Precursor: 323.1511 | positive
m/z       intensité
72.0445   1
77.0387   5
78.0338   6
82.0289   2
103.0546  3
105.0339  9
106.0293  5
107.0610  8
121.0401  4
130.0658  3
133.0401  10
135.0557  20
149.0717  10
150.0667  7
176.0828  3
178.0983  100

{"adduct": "[M+H]+", "neutral_mass": "322.1430", "candidate_formulas": "C18H18N4O2 (+2.6 ppm), C18H26OS2 (+4.1 ppm), C13H18F4N4O (+6.7 ppm); 39 CHNOPSFCl formulas within 10 ppm", "formula": "C18H18N4O2", "fragments": "178.0983 C9H12N3O+, 149.0717 C8H9N2O+, 135.0557 C7H7N2O+, 133.0401 C7H5N2O+, 107.0610 C6H7N2+", "diagnostic_ions": "77.0387 = phenyl", "smiles": "c1ccc(-c2cc(CNc3ccc(C(=O)NCC)cn3)no2)cc1", "instrument": "Bruker timsTOF Pro 2", "collision_energy": "40 eV", "ccs": "185.8"}
